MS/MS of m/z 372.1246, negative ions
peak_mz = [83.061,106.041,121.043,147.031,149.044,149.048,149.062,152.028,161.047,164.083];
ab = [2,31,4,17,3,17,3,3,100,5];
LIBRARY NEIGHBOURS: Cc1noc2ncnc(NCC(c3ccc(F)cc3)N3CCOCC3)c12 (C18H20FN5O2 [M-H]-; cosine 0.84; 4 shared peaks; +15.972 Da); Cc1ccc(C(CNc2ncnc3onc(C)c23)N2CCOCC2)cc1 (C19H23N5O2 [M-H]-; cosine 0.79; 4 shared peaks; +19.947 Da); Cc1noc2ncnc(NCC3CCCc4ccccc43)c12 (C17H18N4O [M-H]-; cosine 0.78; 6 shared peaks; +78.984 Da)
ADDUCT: [M-H]-
FORMULA: C18H20ClN5O2
FRAGMENTS: 161.047 C7H5N4O-; 152.028 C8H7ClN-; 147.031 C6H3N4O-; 106.041 C5H4N3-
SMILES: c1ccc(C(CNc2ncnc3onc(C)c23)N2CCOCC2)cc1Cl
INSTRUMENT: Bruker timsTOF Pro 2
COLLISION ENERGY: 60 eV
CCS: 196.1
